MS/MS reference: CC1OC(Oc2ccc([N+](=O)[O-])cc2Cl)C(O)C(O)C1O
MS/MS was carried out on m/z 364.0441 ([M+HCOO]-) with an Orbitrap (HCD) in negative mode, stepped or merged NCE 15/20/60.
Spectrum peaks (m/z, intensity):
mz:44.998 h:112 label:CHO2-
mz:136.004 h:27 label:C6H2NO3-
mz:141.983 h:51 label:C6H3ClO2-
mz:171.981 h:1000 label:C6H3ClNO3-
